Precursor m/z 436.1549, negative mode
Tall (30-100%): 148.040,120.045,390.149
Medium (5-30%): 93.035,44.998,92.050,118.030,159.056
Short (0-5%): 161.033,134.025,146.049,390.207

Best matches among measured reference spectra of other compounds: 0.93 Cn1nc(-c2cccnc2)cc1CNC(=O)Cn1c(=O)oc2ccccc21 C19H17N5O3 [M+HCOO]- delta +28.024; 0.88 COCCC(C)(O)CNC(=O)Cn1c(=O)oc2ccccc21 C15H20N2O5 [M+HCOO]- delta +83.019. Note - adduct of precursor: [M+HCOO]-. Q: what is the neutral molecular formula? C19H25N3O4S. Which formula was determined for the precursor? C20H26N3O6S-. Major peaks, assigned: 390.149 C19H24N3O4S-; 148.040 C8H6NO2-; 120.045 C7H6NO-. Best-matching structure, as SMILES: O=C(Cn1c(=O)oc2ccccc21)NCC1(N2CCOCC2)CCSCC1. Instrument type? Orbitrap ID-X, MSn scans merged into one pseudo-MS2. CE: stepped or merged NCE 15/20/40/60.
